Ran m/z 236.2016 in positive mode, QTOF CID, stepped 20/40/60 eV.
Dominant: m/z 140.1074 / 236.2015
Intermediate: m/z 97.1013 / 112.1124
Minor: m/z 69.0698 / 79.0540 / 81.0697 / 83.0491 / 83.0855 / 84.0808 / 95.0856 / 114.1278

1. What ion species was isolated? [M+H-H2O]+
2. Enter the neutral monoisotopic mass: 253.2042
3. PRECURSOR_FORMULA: C15H26NO+
4. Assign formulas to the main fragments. 140.1074 C8H14NO+; 112.1124 C7H14N+; 97.1013 C7H13+; 95.0856 C7H11+; 84.0808 C5H10N+
5. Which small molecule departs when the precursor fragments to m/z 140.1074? C7H12
6. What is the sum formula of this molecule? C15H27NO2
7. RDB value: 3
8. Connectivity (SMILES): CCC1CC(C)CN1C(=O)CC1(O)CCCCC1
